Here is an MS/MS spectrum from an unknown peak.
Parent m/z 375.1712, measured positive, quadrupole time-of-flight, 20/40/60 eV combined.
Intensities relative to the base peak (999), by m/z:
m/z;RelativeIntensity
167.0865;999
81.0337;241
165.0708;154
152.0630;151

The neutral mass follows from [M+H]+ as 375.1712 - 1.0073 = 374.1639 Da.
Candidates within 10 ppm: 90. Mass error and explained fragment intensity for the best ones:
C16H22N8OS +0.5 ppm, 100%
C21H27O4P -2.1 ppm, 100%
C23H22N2O3 +2.4 ppm, 100%
C22H27ClO3 -2.5 ppm, 100%
C21H19FN6 -4.3 ppm, 100%
Fragment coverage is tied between C23H22N2O3 and C21H27O4P; the assignment is C23H22N2O3 (+2.4 ppm, RDBE 14).
Fragments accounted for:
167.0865 C13H11+, loss of C10H12N2O3
165.0708 C13H9+, loss of C10H14N2O3
81.0337 C5H5O+, loss of C18H18N2O2
Likely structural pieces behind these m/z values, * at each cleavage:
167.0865 *C(c1ccccc1)c1ccccc1
165.0708 *C(c1ccccc1)c1ccccc1
81.0337 *Cc1ccco1
Formula C23H22N2O3 - structure O=C(NC(c1ccccc1)c1ccccc1)C1CC(=O)N(Cc2ccco2)C1.
